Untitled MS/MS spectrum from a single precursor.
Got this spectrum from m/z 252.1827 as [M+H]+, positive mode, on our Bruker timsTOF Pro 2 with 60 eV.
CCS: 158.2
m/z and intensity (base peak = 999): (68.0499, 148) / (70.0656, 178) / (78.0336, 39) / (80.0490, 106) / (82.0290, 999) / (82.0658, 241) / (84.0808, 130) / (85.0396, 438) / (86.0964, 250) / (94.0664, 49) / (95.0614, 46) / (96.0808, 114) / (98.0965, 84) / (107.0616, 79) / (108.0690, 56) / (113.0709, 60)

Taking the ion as [M+H]+, the neutral mass is 252.1827 - 1.0073 = 251.1754 Da.
Candidate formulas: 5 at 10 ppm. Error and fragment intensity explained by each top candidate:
C9H22FN5O2 -1.3 ppm, 23%
C12H21N5O +3.2 ppm, 100%
C10H26N3O2P -3.3 ppm, 23%
C11H25NO5 +8.6 ppm, 8%
The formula C12H21N5O best accounts for the observed fragments, at +3.2 ppm and RDBE 5.
My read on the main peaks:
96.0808 C6H10N+, loss of C6H12N4O
86.0964 C5H12N+, loss of C7H10N4O
84.0808 C5H10N+, loss of C7H12N4O
82.0658 C5H8N+, loss of C7H14N4O
82.0290 C4H4NO+, loss of C8H18N4
70.0656 C4H8N+, loss of C8H14N4O; pyrrolinium (proline/pyrrolidine immonium)
68.0499 C4H6N+, loss of C8H16N4O
For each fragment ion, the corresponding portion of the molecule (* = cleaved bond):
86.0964 *C(*)N(CC)CC
84.0808 *C(*)N(CC)CC
82.0658 *C(*)N(CC)CC
70.0656 *N(CC)CC
Solution: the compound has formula C12H21N5O and SMILES Cn1nncc1C(=O)N1CCC(N(CC)CC)C1.
